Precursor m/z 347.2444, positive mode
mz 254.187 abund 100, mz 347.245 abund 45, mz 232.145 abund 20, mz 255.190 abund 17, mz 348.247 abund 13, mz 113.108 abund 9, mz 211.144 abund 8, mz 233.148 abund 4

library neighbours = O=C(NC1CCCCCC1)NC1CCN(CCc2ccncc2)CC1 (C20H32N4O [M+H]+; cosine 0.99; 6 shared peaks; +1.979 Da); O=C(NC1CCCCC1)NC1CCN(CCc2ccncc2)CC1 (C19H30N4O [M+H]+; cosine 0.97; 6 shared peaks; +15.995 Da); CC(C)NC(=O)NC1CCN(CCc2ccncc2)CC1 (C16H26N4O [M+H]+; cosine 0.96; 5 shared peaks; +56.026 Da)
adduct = [M+H]+
candidate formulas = C19H30N4O2 (+0.7 ppm), C12H30N10S (-1.3 ppm), C12H27FN10O (+5.2 ppm), C19H35FO2S (+8.5 ppm); 16 CHNOPSFCl formulas within 10 ppm
formula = C19H30N4O2
fragments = 254.187 C13H24N3O2+; 232.145 C13H18N3O+; 211.144 C11H19N2O2+; 113.108 C6H13N2+
smiles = CC(NC(=O)NC1CCN(CCc2ccncc2)CC1)C1CCCO1
instrument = Bruker timsTOF Pro 2
collision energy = 20 eV
ccs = 184.0
